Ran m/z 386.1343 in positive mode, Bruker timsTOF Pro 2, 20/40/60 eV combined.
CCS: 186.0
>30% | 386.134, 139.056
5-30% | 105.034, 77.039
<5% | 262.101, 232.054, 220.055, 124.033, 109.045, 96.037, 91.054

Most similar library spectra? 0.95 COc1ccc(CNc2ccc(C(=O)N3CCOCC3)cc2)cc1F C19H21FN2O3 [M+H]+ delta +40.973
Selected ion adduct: [M+H]+
Formula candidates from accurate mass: C28H16FN (+0.9 ppm), C12H22ClF2N7OS (+1.8 ppm), C20H20FN3O2S (+2.6 ppm), C10H21F5N5O3P (-8.3 ppm); 121 CHNOPSFCl formulas within 10 ppm
Predicted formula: C20H20FN3O2S
Fragment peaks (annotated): 139.056 C8H8FO+; 105.034 C7H5O+; 77.039 C6H5+
Do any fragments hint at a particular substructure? 109.045 = fluorobenzyl; 77.039 = phenyl
Deduced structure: C=CCn1c(SCc2ccc(OC)c(F)c2)nnc1-c1ccccc1OC
